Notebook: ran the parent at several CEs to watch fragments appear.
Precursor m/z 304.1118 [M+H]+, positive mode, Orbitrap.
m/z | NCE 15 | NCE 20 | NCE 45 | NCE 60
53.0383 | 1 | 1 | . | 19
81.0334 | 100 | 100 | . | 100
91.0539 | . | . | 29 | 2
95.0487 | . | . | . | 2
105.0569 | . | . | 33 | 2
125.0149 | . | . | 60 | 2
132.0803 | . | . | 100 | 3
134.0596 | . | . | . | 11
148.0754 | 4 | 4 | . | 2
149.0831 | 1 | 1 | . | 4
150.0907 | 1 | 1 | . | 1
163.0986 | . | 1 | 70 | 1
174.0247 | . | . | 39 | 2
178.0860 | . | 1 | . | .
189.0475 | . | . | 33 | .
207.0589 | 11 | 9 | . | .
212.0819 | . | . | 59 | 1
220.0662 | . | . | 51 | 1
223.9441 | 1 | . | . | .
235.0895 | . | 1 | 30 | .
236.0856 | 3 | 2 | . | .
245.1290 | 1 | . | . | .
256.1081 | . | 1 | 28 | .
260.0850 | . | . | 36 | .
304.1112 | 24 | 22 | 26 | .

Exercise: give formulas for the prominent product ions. 260.0850 C13H14N3OS+; 220.0662 C11H12N2OS+; 207.0589 C10H11N2OS+; 189.0475 C10H9N2S+; 174.0247 C9H6N2S+; 134.0596 C8H8NO+; 132.0803 C9H10N+; 105.0569 C7H7N+
Empirical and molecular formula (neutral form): C15H17N3O2S
SMILES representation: c1ccc(CNC(=S)NN=C(C)c2ccc(OC)cc2)o1
